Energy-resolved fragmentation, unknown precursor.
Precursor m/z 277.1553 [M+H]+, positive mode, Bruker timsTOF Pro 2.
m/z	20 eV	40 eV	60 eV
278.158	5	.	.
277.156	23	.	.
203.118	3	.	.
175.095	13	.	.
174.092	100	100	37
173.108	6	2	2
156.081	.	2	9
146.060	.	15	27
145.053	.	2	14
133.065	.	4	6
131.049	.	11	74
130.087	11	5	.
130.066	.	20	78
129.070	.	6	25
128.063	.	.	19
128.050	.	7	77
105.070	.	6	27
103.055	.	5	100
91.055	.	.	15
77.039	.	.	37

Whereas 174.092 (C11H12NO+) is the most intense fragment under gentle conditions, 103.055 (C8H7+) prevails under harsh ones.
{"formula": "C15H20N2O3", "smiles": "CCOCC(=O)NCCN1CCc2ccccc2C1=O"}
